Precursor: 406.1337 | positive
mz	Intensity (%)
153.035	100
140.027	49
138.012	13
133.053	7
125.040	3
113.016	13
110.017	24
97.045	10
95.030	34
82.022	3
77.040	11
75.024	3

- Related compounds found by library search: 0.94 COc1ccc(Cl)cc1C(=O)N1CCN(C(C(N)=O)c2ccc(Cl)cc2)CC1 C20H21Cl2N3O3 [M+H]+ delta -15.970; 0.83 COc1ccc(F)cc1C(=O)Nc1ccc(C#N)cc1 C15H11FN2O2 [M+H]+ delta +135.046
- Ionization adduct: [M+H]+
- Formula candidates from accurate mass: C20H21ClFN3O3 (+2.2 ppm), C16H25FN3O4PS (-5.7 ppm), C12H18F2N9O3P (+6.4 ppm); 152 CHNOPSFCl formulas within 10 ppm
- Suggest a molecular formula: C20H21ClFN3O3
- Precursor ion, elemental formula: C20H22ClFN3O3+
- m/z 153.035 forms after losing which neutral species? C12H16ClN3O
- SMILES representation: COc1ccc(F)cc1C(=O)N1CCN(C(C(N)=O)c2ccc(Cl)cc2)CC1
- Instrument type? Bruker timsTOF Pro 2
- Which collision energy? 60 eV
- CCS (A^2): 196.3
